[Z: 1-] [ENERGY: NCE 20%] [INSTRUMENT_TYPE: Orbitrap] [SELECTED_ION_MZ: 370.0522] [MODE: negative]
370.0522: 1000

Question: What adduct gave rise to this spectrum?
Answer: [M-H]-
Question: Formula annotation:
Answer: C16H18ClNO5S
Question: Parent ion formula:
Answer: C16H17ClNO5S-
